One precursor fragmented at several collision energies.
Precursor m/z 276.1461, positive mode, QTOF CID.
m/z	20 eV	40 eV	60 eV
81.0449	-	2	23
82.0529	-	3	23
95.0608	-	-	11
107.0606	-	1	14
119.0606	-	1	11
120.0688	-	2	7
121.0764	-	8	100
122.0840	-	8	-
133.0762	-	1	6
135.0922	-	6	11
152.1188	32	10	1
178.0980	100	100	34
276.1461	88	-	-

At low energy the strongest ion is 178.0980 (C9H12N3O+), but at high energy 121.0764 (C7H9N2+) outgrows it.
1. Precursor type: [M+H]+
2. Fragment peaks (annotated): 178.0980 C9H12N3O+; 152.1188 C8H14N3+; 135.0922 C8H11N2+; 121.0764 C7H9N2+; 119.0606 C7H7N2+; 107.0606 C6H7N2+; 95.0608 C5H7N2+; 82.0529 C4H6N2+
3. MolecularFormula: C13H17N5O2
4. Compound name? 1-({5H,6H,7H,8H-imidazo[1,2-a]pyridin-6-yl}methyl)-3-(4-methyl-1,2-oxazol-3-yl)urea
5. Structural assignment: Cc1conc1NC(=O)NCC1CCc2nccn2C1
